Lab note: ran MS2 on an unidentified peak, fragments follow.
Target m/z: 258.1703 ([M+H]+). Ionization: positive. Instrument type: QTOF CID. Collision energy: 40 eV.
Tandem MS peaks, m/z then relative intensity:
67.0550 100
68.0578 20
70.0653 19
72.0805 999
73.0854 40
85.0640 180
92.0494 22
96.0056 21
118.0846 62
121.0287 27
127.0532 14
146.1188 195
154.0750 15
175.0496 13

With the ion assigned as [M+H]+, the free molecule has mass 258.1703 - 1.0073 = 257.1630.
Entry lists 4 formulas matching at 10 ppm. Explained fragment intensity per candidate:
C13H23NO4 +1.2 ppm, 90%
C14H19N5 -4.0 ppm, 77%
C14H24FNS +6.5 ppm, 66%
C11H20FN5O -8.4 ppm, 81%
Annotation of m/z 146.1188 as C7H16NO2+ requires C13H23NO4; C11H20FN5O cannot supply it.
Best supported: C13H23NO4, mass error +1.2 ppm, RDBE 3.
Fragment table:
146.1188 C7H16NO2+, loss of C6H8O2
118.0846 C5H12NO2+, loss of C8H12O2
85.0640 C5H9O+, loss of C8H15NO3
72.0805 C4H10N+, loss of C9H14O4
67.0550 C5H7+, loss of C8H17NO4
So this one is ethyl 2-methyl-2-[N-methyl-1-(oxan-4-yl)formamido]propanoate, C13H23NO4, with SMILES CCOC(=O)C(C)(C)N(C)C(=O)C1CCOCC1.
Remember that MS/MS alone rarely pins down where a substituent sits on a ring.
